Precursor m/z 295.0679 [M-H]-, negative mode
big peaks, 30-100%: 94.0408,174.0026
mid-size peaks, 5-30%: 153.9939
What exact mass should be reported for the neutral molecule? 296.0743. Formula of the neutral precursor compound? C12H13FN4O2S. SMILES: O=S(=O)(NCCNc1ncccn1)c1ccccc1F. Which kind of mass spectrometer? Bruker timsTOF Pro 2. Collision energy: 40 eV. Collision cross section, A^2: 167.8.
